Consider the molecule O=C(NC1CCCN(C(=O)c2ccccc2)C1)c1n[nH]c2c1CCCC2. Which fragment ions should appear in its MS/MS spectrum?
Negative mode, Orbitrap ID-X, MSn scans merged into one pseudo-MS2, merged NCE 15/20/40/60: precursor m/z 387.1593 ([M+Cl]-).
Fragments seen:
m/z 65.9984; abundance 3,
m/z 92.0506; abundance 10; id C6H6N-,
m/z 120.0455; abundance 74; id C7H6NO-,
m/z 121.0768; abundance 3,
m/z 149.0719; abundance 51,
m/z 193.0619; abundance 100,
m/z 351.1846; abundance 6; id C20H23N4O2-,
m/z 387.1617; abundance 6
